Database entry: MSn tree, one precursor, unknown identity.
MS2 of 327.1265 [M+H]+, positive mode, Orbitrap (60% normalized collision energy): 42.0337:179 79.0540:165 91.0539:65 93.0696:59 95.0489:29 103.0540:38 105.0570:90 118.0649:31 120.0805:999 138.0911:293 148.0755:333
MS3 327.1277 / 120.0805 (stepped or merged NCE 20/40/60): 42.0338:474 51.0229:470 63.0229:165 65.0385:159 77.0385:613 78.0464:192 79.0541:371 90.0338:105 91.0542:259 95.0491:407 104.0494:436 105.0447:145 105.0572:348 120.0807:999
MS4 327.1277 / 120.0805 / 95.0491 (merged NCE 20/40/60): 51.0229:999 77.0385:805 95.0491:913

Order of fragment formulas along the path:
C17H19N4OS+, minus C9H9N3OS gives C8H10N+
{"formula": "C17H18N4OS", "smiles": "Cc1sc(-c2ccn[nH]2)cc1NC(=O)c1cccc(N(C)C)c1", "name": "3-(DIMETHYLAMINO)-N-[2-METHYL-5-(1H-PYRAZOL-5-YL)THIOPHEN-3-YL]BENZAMIDE"}
